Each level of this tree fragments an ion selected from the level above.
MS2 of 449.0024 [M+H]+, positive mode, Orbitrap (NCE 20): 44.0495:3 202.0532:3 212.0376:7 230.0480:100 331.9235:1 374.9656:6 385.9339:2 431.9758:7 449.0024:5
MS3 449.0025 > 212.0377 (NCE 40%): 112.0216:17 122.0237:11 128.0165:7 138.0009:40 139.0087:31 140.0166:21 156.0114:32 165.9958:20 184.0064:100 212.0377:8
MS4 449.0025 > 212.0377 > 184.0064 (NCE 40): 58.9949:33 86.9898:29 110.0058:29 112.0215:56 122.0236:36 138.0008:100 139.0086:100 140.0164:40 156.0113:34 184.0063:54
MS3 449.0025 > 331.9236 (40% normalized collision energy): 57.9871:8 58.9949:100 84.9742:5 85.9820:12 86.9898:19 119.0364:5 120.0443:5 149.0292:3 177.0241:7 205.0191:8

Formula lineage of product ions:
C15H18IN2O4S+ -(C6H8INO)-> C9H10NO3S+ -(C2H4)-> C7H6NO3S+
C15H18IN2O4S+ -(C5H11NO2)-> C10H7INO2S+
formula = C15H17IN2O4S
name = ethyl S-[1-(4-iodophenyl)-2,5-dioxopyrrolidin-3-yl]cysteinate
smiles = c1cc(I)ccc1N1C(=O)CC(SCC(N)C(=O)OCC)C1=O
